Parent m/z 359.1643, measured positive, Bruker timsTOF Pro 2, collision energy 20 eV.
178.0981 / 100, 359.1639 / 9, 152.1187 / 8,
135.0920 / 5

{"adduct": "[M+H]+", "formula": "C19H23ClN4O", "smiles": "O=C(NC1CC(c2ccc(Cl)cc2)C1)N1CCC(c2ccn[nH]2)CC1"}
